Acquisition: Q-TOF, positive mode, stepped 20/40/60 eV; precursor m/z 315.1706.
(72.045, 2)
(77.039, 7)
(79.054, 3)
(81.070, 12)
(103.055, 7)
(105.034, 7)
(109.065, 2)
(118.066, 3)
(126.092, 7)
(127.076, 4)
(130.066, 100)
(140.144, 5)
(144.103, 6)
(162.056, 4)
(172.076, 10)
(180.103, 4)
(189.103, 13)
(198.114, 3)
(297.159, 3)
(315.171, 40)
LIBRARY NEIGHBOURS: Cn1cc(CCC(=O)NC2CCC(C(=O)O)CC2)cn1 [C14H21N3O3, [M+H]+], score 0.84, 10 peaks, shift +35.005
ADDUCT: [M+H]+
FORMULA: C18H22N2O3
FRAGMENTS: 189.103 C11H13N2O+; 130.066 C9H8N+; 81.070 C6H9+
RDBE: 9
SMILES: O=C(CCn1ccc2ccccc21)NC1CCC(C(=O)O)CC1
NAME: 4-[3-(1H-indol-1-yl)propanamido]cyclohexane-1-carboxylic acid
